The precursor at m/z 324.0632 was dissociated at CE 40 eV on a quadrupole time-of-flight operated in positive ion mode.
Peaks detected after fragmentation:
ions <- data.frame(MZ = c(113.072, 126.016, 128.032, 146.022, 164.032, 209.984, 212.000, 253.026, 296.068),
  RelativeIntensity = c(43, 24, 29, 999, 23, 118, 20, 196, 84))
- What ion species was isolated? [M+H]+
- Neutral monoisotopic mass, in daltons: 323.0551
- Ion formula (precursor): C11H13F3N3O3S+
- Assigned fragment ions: 296.068 C10H13F3N3O2S+; 253.026 C8H8F3N2O2S+; 209.984 C6H3F3NO2S+; 146.022 C6H3F3N+; 113.072 C5H9N2O+
- What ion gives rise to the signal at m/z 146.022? C6H3F3N+
- In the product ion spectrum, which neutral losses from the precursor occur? CO (carbon monoxide) to 296.068
- Assigned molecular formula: C11H12F3N3O3S
- Sum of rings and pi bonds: 6
- Notes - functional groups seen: lactam; sulfonamide; pyridine; piperazine; trifluoromethyl
- State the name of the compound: 3-methyl-4-{[6-(trifluoromethyl)pyridin-3-yl]sulfonyl}piperazin-2-one
- What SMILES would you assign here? CC1C(=O)NCCN1S(=O)(=O)c1ccc(C(F)(F)F)nc1
